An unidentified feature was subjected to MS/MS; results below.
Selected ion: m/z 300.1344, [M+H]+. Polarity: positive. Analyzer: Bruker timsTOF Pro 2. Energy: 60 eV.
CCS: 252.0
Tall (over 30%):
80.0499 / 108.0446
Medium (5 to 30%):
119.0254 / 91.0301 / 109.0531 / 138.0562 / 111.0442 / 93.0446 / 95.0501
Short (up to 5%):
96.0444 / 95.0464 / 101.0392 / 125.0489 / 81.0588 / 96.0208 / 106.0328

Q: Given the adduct [M+H]+, what is the neutral mass? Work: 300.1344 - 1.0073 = 299.1271 Da.
Exam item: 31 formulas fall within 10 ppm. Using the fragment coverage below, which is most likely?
C16H17N3O3 +0.4 ppm, 99%
C9H17N9OS -1.9 ppm, 99%
C11H18ClN7O +3.3 ppm, 98%
C13H18FN3O4 -3.4 ppm, 99%
The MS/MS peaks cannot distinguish C16H17N3O3 from C9H17N9OS. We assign C16H17N3O3 (+0.4 ppm error, RDBE 10).
Top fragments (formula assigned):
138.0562 C7H8NO2+, loss of C9H10N2O
119.0254 C6H3N2O+, loss of C10H15NO2
109.0531 C6H7NO+, loss of C10H11N2O2
108.0446 C6H6NO+, loss of C10H12N2O2
96.0444 C5H6NO+, loss of C11H12N2O2
95.0501 C6H7O+, loss of C10H11N3O2
93.0446 C5H5N2+, loss of C11H13NO3
91.0301 C5H3N2+, loss of C11H15NO3
Likely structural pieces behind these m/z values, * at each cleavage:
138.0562 *Nc1ccc(OC)c(O*)c1
119.0254 *C(=O)c1cc(C#N)c[nH]1
96.0444 *C(=O)c1cc(*)c[nH]1
93.0446 *c1cc(C#N)c[nH]1
Here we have 4-cyano-N-[4-methoxy-3-(propan-2-yloxy)phenyl]-1H-pyrrole-2-carboxamide, C16H17N3O3, whose SMILES is COc1ccc(NC(=O)c2cc(C#N)c[nH]2)cc1OC(C)C.
